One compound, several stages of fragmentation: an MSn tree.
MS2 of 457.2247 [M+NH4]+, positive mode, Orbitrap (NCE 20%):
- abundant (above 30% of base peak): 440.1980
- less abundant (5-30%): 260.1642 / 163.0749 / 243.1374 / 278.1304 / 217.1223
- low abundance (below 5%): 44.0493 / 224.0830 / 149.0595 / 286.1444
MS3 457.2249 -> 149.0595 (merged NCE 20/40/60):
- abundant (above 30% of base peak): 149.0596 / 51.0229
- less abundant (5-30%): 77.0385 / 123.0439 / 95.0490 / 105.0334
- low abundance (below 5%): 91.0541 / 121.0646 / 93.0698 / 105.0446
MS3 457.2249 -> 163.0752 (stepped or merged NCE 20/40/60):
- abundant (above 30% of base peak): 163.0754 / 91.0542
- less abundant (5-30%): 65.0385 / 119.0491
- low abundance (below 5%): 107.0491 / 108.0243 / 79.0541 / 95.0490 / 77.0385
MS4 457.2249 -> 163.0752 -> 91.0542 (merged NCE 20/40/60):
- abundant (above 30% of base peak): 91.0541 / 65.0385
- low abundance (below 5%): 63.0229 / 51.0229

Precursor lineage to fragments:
C24H30FN4O4+ -(C15H21FN4O2)-> C9H9O2+
C24H30FN4O4+ -(C14H19FN4O2)-> C10H11O2+ -(C3H4O2)-> C7H7+
{"formula": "C24H26FN3O4", "smiles": "CC1c2cc3c(cc2C2(CCCC2)CN1C(=O)Nc1ccc(F)c(C(N)=O)c1)OCCO3"}
